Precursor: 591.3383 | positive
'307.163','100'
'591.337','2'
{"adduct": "[2M+Na]+", "formula": "C14H24N2O4", "fragments": "307.163 C14H24N2NaO4+", "rdbe": "4", "instrument": "Bruker timsTOF Pro 2", "collision_energy": "20 eV", "ccs": "232.8"}
